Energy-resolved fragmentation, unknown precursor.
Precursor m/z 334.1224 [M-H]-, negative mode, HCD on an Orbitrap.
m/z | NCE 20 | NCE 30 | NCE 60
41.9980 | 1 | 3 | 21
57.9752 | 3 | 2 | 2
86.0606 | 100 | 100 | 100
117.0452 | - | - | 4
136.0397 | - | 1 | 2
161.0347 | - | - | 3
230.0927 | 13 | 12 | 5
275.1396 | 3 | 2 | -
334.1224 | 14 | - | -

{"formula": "C16H21N3O3S", "smiles": "CC(C)C(=O)NC(=S)Nc1ccccc1C(=O)N1CCOCC1"}
